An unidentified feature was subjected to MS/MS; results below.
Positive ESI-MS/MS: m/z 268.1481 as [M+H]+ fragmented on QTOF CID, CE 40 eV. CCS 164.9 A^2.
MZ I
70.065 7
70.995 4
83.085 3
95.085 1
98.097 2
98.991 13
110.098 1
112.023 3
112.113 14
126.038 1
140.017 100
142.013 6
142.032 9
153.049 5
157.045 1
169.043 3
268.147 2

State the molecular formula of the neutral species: C13H21N3OS. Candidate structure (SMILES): Cc1nc(C(=O)N2CC(C)C(C)(CN)C2)c(C)s1.
